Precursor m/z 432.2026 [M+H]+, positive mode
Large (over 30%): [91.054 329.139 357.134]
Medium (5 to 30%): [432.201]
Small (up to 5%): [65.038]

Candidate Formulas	C15H35FN5O2PS2 (-0.1 ppm), C24H25N5O3 (-1.0 ppm), C19H26ClN9O (+1.0 ppm); 58 CHNOPSFCl formulas within 5 ppm
Formula	C24H25N5O3
Diagnostic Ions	91.054 = benzyl/tropylium
Smiles	COCCNC(=O)Cc1c(C)n(Cc2ccccc2)c2nc(-c3ccccc3)nn2c1=O
Name	2-{4-BENZYL-5-METHYL-7-OXO-2-PHENYL-4H,7H-[1,2,4]TRIAZOLO[1,5-A]PYRIMIDIN-6-YL}-N-(2-METHOXYETHYL)ACETAMIDE
Instrument	Orbitrap ID-X
Collision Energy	merged NCE 15/20/60
